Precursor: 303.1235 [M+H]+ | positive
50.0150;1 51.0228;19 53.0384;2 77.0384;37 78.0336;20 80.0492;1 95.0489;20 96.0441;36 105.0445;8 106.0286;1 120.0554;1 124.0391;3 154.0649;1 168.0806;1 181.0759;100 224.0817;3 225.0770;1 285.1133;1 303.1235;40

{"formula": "C18H14N4O", "fragments": "181.0759 C12H9N2+, 105.0445 C6H5N2+, 78.0336 C5H4N+, 77.0384 C6H5+", "smiles": "O=C(NN=C(c1ccccc1)c1ccccn1)c1ccccn1", "name": "N'-[phenyl(2-pyridinyl)methylene]-2-pyridinecarbohydrazide", "instrument": "Orbitrap ID-X, MSn scans merged into one pseudo-MS2", "collision_energy": "NCE 20/30/40/60 merged"}
